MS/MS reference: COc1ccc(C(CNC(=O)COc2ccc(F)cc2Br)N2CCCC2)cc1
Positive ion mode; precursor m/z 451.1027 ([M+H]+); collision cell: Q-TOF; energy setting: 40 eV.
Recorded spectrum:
72.0810   227 <C4H10N+>, 135.0808   241 <C9H11O+>, 147.0811   927, 150.0919   642, 162.0921   1000, 191.0948   663, 202.9506   371 <C7H5BrFO+>
